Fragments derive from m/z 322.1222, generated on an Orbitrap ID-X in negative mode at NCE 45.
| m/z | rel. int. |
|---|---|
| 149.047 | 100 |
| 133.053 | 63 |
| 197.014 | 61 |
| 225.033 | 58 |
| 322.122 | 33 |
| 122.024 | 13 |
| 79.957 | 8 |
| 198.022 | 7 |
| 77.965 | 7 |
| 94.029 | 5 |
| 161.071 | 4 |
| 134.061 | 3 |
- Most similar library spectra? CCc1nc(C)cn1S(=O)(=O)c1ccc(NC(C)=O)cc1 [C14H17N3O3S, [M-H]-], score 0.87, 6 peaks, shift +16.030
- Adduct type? [M-H]-
- Molecular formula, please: C15H21N3O3S
- Peak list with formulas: 225.033 C9H9N2O3S-; 198.022 C8H8NO3S-; 197.014 C8H7NO3S-; 134.061 C8H8NO-; 133.053 C8H7NO-; 79.957 O3S-; 77.965 NO2S-
- Suggested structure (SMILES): CC(=O)Nc1ccc(S(=O)(=O)N2CC(N3CCCC3)C2)cc1
